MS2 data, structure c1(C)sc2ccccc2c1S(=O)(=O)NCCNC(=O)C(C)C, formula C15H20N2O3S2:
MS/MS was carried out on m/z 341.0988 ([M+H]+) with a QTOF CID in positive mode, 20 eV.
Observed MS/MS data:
strong (>30%): 271.058 114.092 113.108
medium (5-30%): 341.098 210.989 193.064 123.023 71.049
weak (<5%): 273.053 194.994 163.022 147.027
CCS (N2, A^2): 177.2
